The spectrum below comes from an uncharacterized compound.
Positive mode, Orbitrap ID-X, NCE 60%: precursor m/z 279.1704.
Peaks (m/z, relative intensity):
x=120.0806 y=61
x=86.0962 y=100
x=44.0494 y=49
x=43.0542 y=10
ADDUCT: [M+H]+
FORMULA: C15H22N2O3
CLASS: Organic acids and derivatives > Carboxylic acids and derivatives > Amino acids, peptides, and analogues
SMILES: NC(CC(C)C)C(=O)NC(Cc1ccccc1)C(=O)O
NAME: H-leu-phe-oh
